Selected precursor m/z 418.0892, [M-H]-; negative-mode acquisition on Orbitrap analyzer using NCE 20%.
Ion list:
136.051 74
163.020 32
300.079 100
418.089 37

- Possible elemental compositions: C14H21F4N3O3S2 (+1.0 ppm), C19H18FN3O5S (+3.2 ppm), C19H18F5NO2S (-3.3 ppm); 111 CHNOPSFCl formulas within 5 ppm
- So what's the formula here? C19H18FN3O5S
- Structure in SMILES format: c1(F)ccc2c(=O)cc(C(=O)Nc3c(C)nn(C4CCS(=O)(=O)C4)c3C)oc2c1
